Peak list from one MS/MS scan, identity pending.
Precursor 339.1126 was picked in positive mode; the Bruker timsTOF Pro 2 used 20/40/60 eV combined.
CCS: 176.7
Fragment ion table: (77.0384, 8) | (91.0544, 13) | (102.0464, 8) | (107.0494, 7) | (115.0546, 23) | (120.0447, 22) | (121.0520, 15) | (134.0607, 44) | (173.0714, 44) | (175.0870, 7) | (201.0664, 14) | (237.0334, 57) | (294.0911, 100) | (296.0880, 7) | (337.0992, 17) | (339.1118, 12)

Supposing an [M+H]+ ion, M works out to 339.1126 - 1.0073 = 338.1053 Da.
81 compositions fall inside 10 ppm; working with C14H18N4O4S (+1.3 ppm; RDBE 8).
Subformula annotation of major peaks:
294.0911 C13H16N3O3S+, loss of formamide (or NH3 + CO) (CH3NO)
237.0334 C10H9N2O3S+, loss of C4H10N2O
175.0870 C10H11N2O+, loss of C4H8N2O3S
173.0714 C10H9N2O+, loss of C4H10N2O3S
107.0494 C7H7O+, loss of C7H12N4O3S
91.0544 C7H7+, loss of C7H12N4O4S
77.0384 C6H5+, loss of C8H14N4O4S; phenyl
We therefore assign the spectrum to COc1ccccc1-n1cc(S(=O)(=O)N(C)C(C)C(N)=O)cn1, a compound of formula C14H18N4O4S.
